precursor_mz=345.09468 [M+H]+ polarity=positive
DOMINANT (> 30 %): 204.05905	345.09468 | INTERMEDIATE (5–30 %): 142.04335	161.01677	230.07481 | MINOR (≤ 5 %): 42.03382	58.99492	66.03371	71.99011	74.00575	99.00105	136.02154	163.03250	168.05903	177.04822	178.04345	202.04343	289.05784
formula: C15H16N6S2
rdbe: 11
smiles: Cc1nnc(N2CCN(c3ccc(-c4cccs4)nn3)CC2)s1
instrument: Orbitrap ID-X, MSn scans merged into one pseudo-MS2
collision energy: NCE 15/20/40/60 merged
